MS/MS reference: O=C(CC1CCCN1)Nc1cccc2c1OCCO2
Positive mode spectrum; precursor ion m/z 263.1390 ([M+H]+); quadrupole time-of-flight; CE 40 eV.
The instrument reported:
# +++ (above 30% of base peak)
152.0718
# ++ (5-30%)
70.0667 108.0454 124.0400
# + (below 5%)
80.0505 96.0459 107.0503 135.0449
